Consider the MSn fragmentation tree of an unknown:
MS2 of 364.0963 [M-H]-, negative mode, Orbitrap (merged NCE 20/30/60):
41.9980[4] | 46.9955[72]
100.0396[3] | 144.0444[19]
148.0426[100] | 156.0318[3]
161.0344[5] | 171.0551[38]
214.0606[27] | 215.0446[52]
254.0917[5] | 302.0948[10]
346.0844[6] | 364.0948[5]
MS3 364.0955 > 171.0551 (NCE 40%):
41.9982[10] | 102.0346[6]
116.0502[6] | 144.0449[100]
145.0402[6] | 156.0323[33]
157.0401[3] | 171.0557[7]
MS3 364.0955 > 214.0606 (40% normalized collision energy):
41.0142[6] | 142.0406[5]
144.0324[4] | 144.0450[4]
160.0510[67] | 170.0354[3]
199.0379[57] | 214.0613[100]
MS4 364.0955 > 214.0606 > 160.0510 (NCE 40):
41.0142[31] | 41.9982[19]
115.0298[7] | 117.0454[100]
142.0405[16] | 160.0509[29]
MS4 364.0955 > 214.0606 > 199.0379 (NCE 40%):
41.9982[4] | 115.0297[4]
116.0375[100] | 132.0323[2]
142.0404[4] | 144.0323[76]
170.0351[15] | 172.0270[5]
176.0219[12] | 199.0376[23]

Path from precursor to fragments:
C16H18N3O5S- -(C6H11NO4S)-> C10H7N2O-
C16H18N3O5S- -(C5H10O3S)-> C11H8N3O2- -(C3H2O)-> C8H6N3O-
C16H18N3O5S- -(C5H10O3S)-> C11H8N3O2- -(CH3)-> C10H5N3O2-
formula	C16H19N3O5S
class	Organic acids and derivatives / Carboxylic acids and derivatives
smiles	CSCCC(NC(=O)C(C)n1c(=O)[nH]c2ccccc2c1=O)C(=O)O
name	EiM07-17664
